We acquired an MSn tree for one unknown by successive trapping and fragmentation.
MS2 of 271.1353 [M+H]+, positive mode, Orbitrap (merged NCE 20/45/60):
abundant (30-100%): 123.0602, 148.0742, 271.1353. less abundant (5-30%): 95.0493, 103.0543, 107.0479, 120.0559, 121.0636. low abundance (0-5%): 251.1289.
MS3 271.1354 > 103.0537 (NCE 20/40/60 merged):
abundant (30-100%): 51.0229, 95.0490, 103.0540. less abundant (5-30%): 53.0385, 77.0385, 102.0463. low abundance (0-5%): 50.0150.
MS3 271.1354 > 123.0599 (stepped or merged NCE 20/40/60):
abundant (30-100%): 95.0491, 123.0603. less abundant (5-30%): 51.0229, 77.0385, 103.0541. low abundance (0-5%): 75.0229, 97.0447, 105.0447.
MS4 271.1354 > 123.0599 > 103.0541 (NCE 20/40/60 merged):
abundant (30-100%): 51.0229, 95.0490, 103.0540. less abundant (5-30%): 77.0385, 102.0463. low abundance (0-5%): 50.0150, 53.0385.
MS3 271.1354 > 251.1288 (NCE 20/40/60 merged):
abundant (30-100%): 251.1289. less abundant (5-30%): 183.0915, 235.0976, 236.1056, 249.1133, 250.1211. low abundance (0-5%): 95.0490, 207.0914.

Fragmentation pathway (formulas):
C15H16FN4+ -(C7H9FN4)-> C8H7+
C15H16FN4+ -(C7H8N4)-> C8H8F+ -(FH)-> C8H7+
C15H16FN4+ -(FH)-> C15H15N4+
Elemental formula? C15H15FN4. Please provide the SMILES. Cc1ccc(F)c(CNc2cnc3n[nH]c(C)c3c2)c1.
